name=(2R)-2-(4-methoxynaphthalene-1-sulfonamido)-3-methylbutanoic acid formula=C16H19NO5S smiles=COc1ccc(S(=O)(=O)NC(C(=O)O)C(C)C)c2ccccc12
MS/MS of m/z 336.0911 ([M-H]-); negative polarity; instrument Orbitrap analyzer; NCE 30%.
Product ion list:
# major, > 30 %
221.0277 [C11H9O3S-], 236.0387 [C11H10NO3S-]
# moderate, 5–30 %
143.0502 [C10H7O-], 336.0915 [C16H18NO5S-]
# minor, ≤ 5 %
157.0661 [C11H9O-]
